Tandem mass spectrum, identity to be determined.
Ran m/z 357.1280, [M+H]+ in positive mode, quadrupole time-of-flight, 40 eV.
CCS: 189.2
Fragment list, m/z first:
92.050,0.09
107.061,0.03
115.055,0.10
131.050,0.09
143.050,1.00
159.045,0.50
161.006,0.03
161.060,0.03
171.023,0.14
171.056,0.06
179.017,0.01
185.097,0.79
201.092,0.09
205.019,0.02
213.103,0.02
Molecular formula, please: C19H20N2O3S. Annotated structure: CCCOc1ccc2cc(S(=O)(=O)NCc3ccccn3)ccc2c1.
